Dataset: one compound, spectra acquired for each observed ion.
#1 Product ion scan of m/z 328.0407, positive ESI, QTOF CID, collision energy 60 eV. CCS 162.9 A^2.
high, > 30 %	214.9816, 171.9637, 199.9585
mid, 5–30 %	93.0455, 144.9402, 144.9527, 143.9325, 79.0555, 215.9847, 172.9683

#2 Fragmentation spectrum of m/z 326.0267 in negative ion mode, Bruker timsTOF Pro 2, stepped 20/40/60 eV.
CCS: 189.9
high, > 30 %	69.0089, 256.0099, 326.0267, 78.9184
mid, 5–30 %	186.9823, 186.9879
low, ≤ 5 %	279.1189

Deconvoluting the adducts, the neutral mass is 327.0334 from 328.0407 as [M+H]+, 327.0340 from 326.0267 as [M-H]-.
1. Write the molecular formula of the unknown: C11H14BrN5O2
2. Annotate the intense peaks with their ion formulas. from the [M-H]- precursor, 256.0099 C9H11BrN3O-; 186.9879 C6H8BrN2-; 78.9184 Br-; 69.0089 C2HN2O-
3. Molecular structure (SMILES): CC(C)c1n[nH]c(C(=O)NC(C)c2ncon2)c1Br
4. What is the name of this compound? 4-bromo-N-[1-(1,2,4-oxadiazol-3-yl)ethyl]-3-(propan-2-yl)-1H-pyrazole-5-carboxamide
